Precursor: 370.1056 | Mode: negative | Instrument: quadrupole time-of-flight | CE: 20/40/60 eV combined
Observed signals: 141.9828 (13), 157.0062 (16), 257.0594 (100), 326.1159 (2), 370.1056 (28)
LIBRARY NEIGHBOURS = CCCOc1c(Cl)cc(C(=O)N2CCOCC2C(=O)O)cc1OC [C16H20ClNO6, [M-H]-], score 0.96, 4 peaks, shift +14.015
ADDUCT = [M-H]-
FORMULA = C17H22ClNO6
SMILES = COc1cc(C(=O)N2CCOCC2C(=O)O)cc(Cl)c1OCC(C)C
NAME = 4-[3-chloro-5-methoxy-4-(2-methylpropoxy)benzoyl]morpholine-3-carboxylic acid
